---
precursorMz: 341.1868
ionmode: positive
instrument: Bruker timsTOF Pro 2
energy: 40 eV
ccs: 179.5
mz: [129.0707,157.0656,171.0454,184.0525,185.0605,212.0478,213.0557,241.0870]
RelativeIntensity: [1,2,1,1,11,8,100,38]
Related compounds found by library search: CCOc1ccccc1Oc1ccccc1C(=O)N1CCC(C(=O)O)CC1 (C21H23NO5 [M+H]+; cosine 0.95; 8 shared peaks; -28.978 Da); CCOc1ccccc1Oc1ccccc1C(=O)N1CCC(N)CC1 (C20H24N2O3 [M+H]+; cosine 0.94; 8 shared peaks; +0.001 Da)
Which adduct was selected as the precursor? [M+H]+
Write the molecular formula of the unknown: C20H24N2O3
What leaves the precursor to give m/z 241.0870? C5H12N2
In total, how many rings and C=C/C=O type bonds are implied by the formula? 10
Give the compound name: 1-{1-[2-(2-ethoxyphenoxy)benzoyl]pyrrolidin-3-yl}methanamine
Output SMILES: CCOc1ccccc1Oc1ccccc1C(=O)N1CCC(CN)C1
